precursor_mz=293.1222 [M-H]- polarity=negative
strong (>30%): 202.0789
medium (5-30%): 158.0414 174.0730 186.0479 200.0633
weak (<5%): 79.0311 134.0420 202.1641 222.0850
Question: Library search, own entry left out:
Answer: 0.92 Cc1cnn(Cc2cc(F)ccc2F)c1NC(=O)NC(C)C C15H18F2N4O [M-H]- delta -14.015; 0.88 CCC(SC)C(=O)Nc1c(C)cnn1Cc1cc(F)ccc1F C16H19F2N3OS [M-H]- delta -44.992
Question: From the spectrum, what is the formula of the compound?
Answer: C14H16F2N4O
Question: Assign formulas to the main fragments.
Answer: 202.0789 C11H9FN3-; 200.0633 C11H7FN3-; 186.0479 C10H5FN3-; 174.0730 C11H9FN-
Question: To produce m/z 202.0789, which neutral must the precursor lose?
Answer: C3H6FNO
Question: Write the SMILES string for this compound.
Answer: CCNC(=O)Nc1c(C)cnn1Cc1cc(F)ccc1F
Question: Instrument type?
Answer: Bruker timsTOF Pro 2
Question: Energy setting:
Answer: stepped 20/40/60 eV
Question: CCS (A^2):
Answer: 166.4
